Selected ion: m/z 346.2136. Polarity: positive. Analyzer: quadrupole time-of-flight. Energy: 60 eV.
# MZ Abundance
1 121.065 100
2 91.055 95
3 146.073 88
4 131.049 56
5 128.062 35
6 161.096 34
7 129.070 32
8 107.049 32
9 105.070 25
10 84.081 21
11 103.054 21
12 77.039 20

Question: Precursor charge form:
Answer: [M+H]+
Question: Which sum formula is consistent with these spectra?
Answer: C19H27N3O3
Question: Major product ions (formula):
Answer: 161.096 C11H13O+, 131.049 C9H7O+, 128.062 C10H8+, 121.065 C8H9O+, 91.055 C7H7+
Question: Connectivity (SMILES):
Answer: COc1ccc(C2CCN(C(=O)NC3CCN(C(C)=O)CC3)C2)cc1
